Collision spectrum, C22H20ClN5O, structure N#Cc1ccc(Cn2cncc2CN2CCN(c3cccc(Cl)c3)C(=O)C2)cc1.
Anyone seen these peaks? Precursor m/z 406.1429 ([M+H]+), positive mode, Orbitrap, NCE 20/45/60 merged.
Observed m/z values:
(116.0494 m/z, 100) <C8H6N+>;(81.0445 m/z, 70) <C4H5N2+>;(406.1435 m/z, 52) <C22H21ClN5O+>;(82.0523 m/z, 41) <C4H6N2+>;(195.0684 m/z, 35) <C10H12ClN2+>;(209.0478 m/z, 19) <C10H10ClN2O+>;(184.0871 m/z, 18) <C11H10N3+>;(56.0494 m/z, 15) <C3H6N+>
